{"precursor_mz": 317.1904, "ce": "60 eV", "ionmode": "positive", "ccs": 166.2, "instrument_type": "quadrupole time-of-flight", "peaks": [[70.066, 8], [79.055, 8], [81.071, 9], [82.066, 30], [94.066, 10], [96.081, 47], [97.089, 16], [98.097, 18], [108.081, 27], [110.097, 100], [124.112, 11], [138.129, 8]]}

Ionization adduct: [M+H]+. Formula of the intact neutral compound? C15H28N2O3S. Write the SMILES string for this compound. C1CCCN1C1CCCN(C(=O)C(C)(C)S(C)(=O)=O)CC1.
